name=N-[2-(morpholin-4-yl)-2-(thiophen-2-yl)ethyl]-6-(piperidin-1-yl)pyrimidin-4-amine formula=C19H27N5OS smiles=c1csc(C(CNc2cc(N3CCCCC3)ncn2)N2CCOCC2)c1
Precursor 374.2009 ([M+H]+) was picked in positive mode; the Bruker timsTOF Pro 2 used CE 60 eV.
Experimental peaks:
287.133; I=100 C15H19N4S+
253.146; I=45
135.093; I=35
175.033; I=32
109.011; I=30 C6H5S+
191.130; I=27 C10H15N4+
258.107; I=27 C14H16N3S+
148.023; I=25 C8H6NS+
97.012; I=21 C5H5S+
257.093; I=20
285.117; I=13 C15H17N4S+
179.130; I=12 C9H15N4+
270.107; I=12 C15H16N3S+
177.049; I=11 C9H9N2S+
125.030; I=11 C6H7NS+
243.096; I=11
CCS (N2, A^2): 192.8
